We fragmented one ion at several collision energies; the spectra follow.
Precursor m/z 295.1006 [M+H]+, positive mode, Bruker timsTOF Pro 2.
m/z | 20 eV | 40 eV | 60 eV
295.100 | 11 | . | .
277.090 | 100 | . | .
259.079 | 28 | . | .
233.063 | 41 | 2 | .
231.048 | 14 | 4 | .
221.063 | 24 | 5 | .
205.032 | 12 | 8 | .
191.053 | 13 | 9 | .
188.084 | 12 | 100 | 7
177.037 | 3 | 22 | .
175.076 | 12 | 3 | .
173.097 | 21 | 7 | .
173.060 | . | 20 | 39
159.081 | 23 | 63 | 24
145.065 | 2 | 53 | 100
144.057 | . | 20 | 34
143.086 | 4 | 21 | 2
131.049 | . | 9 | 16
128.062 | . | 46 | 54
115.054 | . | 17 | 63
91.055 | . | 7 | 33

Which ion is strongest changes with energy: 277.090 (C15H17O3S+) at the low end, 145.065 (C10H9O+) at the high end.
FORMULA: C15H18O4S
SMILES: CCc1ccc2c(CSCC(O)CO)cc(=O)oc2c1
